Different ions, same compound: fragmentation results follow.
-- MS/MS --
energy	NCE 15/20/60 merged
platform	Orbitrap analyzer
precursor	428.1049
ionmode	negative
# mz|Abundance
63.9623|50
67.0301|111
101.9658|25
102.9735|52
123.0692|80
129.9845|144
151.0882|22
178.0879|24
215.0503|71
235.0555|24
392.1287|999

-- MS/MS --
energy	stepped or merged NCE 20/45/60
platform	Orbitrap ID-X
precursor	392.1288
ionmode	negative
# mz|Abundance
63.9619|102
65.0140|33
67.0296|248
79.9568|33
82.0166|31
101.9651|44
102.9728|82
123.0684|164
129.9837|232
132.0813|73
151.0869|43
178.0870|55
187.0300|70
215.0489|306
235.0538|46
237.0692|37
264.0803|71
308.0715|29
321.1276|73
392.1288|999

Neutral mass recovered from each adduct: 393.1355 from 428.1049 as [M+Cl]-; 393.1361 from 392.1288 as [M-H]-.
formula	C18H23N3O5S
fragments	from the [M-H]- precursor, 215.0489 C8H11N2O3S-; 129.9837 C3H2N2O2S-; 123.0684 C7H9NO-; 67.0296 C3H3N2-; 63.9619 O2S-
smiles	C(Cc1cccc(N(C)S(=O)(=O)c2cnn(C3CCOCC3)c2)c1)C(=O)O
